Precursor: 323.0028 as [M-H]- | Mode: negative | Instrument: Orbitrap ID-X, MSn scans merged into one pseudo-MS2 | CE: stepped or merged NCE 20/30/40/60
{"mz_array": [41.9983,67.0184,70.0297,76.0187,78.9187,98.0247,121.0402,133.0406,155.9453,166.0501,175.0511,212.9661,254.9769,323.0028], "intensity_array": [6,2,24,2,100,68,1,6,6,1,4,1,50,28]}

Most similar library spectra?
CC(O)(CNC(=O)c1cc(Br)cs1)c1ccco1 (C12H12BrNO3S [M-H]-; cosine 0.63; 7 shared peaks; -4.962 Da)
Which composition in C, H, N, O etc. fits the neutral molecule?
C13H13BrN2O3
Major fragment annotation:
254.9769 C9H8BrN2O2-; 175.0511 C9H7N2O2-; 155.9453 C5H3BrN-; 133.0406 C7H5N2O-; 98.0247 C4H4NO2-; 78.9187 Br-; 70.0297 C3H4NO-; 41.9983 CNO-
Enter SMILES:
CC(O)(CNC(=O)c1cncc(Br)c1)c1ccco1
